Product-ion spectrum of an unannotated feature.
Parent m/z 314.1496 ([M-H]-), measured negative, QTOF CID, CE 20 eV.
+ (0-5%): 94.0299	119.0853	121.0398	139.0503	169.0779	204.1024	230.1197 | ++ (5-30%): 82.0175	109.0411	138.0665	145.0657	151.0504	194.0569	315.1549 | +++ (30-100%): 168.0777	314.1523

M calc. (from [M-H]-): 314.1496 + 1.0073 = 315.1569 Da
32 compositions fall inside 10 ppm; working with C17H21N3O3 (-4.5 ppm; RDBE 9).
Diagnostic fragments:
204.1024 C12H14NO2-, loss of C5H6N2O
194.0569 C8H8N3O3-, loss of C9H12
168.0777 C7H10N3O2-, loss of C10H10O
151.0504 C7H7N2O2-, loss of C10H13NO
145.0657 C10H9O-, loss of C7H11N3O2
139.0503 C6H7N2O2-, loss of C11H13NO
138.0665 C6H8N3O-, loss of C11H12O2
109.0411 C5H5N2O-, loss of C12H15NO2
82.0175 C3H2N2O-, loss of C14H18NO2
So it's Cc1ccc(C)c(CC(=O)NC2COCC2Oc2cn[nH]c2)c1, which fits C17H21N3O3.
